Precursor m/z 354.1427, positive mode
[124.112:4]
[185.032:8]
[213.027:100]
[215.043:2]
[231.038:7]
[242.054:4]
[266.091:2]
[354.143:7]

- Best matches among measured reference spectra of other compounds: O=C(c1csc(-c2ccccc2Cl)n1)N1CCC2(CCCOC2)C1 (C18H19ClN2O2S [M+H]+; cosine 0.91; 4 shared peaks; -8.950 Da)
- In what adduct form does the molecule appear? [M+H]+
- Neutral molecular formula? C17H18F3N3O2
- Identify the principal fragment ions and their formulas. 242.054 C10H7F3N3O+; 213.027 C9H4F3N2O+; 185.032 C8H4F3N2+; 124.112 C8H14N+
- Proposed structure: CC1(C)CN(C(=O)c2cccn3cc(C(F)(F)F)nc23)C2COCC21
- Instrument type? Bruker timsTOF Pro 2
- Collision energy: 40 eV
- Collision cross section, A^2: 178.1
